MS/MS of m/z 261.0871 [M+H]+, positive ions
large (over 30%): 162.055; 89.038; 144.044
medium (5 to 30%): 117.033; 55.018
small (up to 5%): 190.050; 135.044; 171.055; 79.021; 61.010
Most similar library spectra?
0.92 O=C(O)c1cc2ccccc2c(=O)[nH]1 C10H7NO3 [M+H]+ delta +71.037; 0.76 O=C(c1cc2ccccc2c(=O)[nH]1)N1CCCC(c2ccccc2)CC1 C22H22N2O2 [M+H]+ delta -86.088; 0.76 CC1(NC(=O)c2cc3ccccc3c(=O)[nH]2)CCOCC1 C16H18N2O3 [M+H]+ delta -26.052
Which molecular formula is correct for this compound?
C13H12N2O4
Parent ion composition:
C13H13N2O4+
Identify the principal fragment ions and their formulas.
144.044 C9H6NO+, 55.018 C3H3O+
Groups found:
carboxylic acid, amide, benzene ring, pyridine
Canonical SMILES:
C(CC(=O)O)NC(=O)c1cc2ccccc2c(=O)[nH]1
Instrument:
Orbitrap ID-X
Collision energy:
60% (normalized)
